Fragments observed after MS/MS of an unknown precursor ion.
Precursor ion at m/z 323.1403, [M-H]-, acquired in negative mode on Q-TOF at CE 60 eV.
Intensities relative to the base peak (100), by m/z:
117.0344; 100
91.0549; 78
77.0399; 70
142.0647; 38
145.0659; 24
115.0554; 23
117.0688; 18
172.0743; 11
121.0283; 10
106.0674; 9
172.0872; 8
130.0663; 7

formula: C19H20N2O3
smiles: O=C(NCc1ccc(C(=O)O)cc1)NCC1CC1c1ccccc1
